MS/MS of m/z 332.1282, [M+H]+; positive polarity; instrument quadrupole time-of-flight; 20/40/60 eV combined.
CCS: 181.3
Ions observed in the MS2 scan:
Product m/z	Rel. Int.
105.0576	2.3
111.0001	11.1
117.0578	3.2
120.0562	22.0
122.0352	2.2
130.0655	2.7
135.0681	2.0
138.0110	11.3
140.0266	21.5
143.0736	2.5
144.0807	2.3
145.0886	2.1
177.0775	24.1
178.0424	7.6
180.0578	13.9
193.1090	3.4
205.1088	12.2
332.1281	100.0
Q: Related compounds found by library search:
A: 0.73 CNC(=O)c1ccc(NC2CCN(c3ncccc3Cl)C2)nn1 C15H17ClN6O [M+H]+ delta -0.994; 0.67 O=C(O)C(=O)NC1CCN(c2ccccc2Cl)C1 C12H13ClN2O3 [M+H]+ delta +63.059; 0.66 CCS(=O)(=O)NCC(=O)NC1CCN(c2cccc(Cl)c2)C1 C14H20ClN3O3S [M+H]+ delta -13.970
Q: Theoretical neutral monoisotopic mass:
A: 331.1200
Q: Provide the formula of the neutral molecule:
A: C16H18ClN5O
Q: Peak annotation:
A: 177.0775 C8H9N4O+; 140.0266 C7H7ClN+; 120.0562 C6H6N3+
Q: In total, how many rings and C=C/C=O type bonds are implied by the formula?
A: 10
Q: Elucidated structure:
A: c1(C(=O)NC)ccc(NC2CCN(c3ccc(Cl)cc3)C2)nn1
